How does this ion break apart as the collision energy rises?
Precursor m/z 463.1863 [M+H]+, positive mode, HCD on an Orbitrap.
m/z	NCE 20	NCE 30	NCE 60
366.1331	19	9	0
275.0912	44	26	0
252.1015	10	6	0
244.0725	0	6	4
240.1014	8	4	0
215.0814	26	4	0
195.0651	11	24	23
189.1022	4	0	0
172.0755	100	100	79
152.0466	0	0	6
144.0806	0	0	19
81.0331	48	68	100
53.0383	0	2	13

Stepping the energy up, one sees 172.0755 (C11H10NO+) lose its lead to 81.0331 (C5H5O+).
1. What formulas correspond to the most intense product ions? 366.1331 C21H20NO5+, 275.0912 C15H15O5+, 252.1015 C16H14NO2+, 215.0814 C12H11N2O2+, 195.0651 C10H11O4+, 172.0755 C11H10NO+, 144.0806 C10H10N+, 81.0331 C5H5O+
2. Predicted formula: C26H26N2O6
3. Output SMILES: COc1cc(C(=O)N(Cc2ccco2)Cc2cc3ccc(C)cc3[nH]c2=O)cc(OC)c1OC
